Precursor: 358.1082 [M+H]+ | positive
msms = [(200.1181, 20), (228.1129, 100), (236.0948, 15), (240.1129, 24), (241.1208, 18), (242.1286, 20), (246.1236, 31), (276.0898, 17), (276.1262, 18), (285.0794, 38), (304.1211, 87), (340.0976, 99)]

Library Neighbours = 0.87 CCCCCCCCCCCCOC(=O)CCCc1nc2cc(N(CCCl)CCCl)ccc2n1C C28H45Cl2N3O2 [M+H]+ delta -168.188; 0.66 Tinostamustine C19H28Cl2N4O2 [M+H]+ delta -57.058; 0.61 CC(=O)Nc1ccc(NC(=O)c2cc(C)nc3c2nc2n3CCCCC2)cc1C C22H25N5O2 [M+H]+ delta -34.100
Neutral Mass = 357.1011
Formula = C16H21Cl2N3O2
Precursor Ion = C16H22Cl2N3O2+
Fragments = 340.0976 C16H20Cl2N3O+; 304.1211 C16H19ClN3O+; 276.1262 C15H19ClN3+; 246.1236 C13H16N3O2+; 242.1286 C14H16N3O+; 240.1129 C14H14N3O+; 228.1129 C13H14N3O+; 200.1181 C12H14N3+
Neutral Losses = H2O (water) to 340.0976
Class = Organoheterocyclic compounds / Benzimidazoles
Groups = carboxylic acid, aniline nitrogen, benzene ring, imidazole
Name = Bendamustine
Smiles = Cn1c(CCCC(=O)O)nc2cc(N(CCCl)CCCl)ccc21
Instrument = Orbitrap ID-X
Collision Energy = NCE 45%
